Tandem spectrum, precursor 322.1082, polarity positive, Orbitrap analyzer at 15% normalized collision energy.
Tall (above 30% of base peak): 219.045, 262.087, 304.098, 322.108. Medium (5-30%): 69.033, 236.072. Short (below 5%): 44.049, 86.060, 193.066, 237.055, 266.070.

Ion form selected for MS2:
[M+H]+
Neutral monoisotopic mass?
321.1013
Can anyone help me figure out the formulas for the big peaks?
304.098 C16H15FNO4+; 262.087 C14H13FNO3+; 219.045 C12H8FO3+
Which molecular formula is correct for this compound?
C16H16FNO5
Structural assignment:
CC(CC(=O)O)NC(=O)c1ccc(COc2ccc(F)cc2)o1
